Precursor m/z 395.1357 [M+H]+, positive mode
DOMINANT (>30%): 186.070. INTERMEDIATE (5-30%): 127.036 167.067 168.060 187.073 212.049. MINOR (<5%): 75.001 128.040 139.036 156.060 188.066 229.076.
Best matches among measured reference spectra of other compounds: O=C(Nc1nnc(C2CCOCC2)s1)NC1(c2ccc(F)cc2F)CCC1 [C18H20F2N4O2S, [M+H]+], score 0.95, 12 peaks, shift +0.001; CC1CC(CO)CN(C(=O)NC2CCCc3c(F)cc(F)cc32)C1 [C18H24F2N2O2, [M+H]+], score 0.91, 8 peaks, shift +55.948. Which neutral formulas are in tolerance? C18H20F2N4O2S (+2.3 ppm), C14H25F3O7S (+2.8 ppm), C20H21ClF2N2O2 (+6.2 ppm); 164 CHNOPSFCl formulas within 10 ppm. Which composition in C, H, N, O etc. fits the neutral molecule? C18H20F2N4O2S. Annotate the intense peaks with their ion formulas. 168.060 C7H10N3S+; 167.067 C10H9F2+; 127.036 C7H5F2+. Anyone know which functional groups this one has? urea, benzene ring, aryl fluoride. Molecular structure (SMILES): O=C(Nc1nnc(C2CCOCC2)s1)NC1(c2c(F)cccc2F)CCC1. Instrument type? Bruker timsTOF Pro 2. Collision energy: 40 eV. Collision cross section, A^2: 191.5.
